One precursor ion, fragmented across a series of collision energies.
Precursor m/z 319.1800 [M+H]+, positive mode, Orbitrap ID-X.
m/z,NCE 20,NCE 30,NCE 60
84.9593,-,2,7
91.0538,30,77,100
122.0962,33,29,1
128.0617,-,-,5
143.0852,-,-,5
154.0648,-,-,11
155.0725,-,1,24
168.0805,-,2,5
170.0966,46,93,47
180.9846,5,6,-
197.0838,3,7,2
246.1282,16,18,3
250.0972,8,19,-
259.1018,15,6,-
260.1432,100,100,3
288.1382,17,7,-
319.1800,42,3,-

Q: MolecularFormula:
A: C21H22N2O
Q: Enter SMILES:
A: Cc1ccc(-n2cccc2CC(=O)N(C)Cc2ccccc2)cc1
